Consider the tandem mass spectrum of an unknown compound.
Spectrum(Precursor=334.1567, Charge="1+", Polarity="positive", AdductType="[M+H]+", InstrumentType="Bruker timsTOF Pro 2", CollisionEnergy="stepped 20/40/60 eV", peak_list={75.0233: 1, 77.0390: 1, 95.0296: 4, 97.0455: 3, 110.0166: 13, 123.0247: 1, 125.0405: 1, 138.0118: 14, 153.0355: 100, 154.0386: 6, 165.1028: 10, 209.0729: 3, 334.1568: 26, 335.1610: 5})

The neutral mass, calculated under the [M+H]+ assumption, is 334.1567 - 1.0073 = 333.1494 Da.
Of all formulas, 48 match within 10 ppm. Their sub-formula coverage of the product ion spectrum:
C17H20FN3O3 +1.7 ppm, 97%
C13H19N9S +3.0 ppm, 93%
C15H25FNO4P -3.3 ppm, 97%
Equal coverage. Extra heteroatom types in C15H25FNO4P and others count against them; C17H20FN3O3 stands (+1.7 ppm, RDBE 9).
Annotated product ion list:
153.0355 C8H6FO2+, loss of C9H15N3O
95.0296 C6H4F+, loss of C11H17N3O3
Which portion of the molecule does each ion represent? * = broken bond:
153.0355 *C(=O)c1c(F)cccc1OC
95.0296 *c1cccc(F)c1*
Confirmed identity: 2-fluoro-6-methoxy-N-[(1S,3R)-3-[(5-methyl-1,3,4-oxadiazol-2-yl)methyl]cyclopentyl]benzamide, C17H20FN3O3, COc1cccc(F)c1C(=O)NC1CCC(Cc2nnc(C)o2)C1
